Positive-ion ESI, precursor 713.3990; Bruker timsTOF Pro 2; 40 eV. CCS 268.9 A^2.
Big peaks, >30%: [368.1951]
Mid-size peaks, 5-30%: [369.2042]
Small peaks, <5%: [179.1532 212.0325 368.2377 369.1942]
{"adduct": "[2M+Na]+", "formula": "C19H27N3O3", "fragments": "368.1951 C19H27N3NaO3+", "smiles": "C1CC(C)CCN1CC(C)NC(=O)Cc1nc(-c2ccco2)oc1C"}
